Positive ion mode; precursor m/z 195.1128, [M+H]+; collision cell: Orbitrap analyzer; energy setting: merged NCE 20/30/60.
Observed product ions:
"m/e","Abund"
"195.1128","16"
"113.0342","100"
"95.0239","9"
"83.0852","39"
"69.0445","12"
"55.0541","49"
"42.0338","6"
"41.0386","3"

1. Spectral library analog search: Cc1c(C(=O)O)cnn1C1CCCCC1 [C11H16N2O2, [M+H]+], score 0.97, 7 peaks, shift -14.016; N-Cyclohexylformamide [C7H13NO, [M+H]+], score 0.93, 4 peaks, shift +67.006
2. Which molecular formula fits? C10H14N2O2
3. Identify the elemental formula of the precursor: C10H15N2O2+
4. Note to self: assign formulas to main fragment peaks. 113.0342 C4H5N2O2+; 95.0239 C4H3N2O+; 83.0852 C6H11+; 69.0445 C3H5N2+; 55.0541 C4H7+
5. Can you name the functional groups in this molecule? carboxylic acid; pyrazole
6. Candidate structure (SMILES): O=C(O)c1cnn(C2CCCCC2)c1
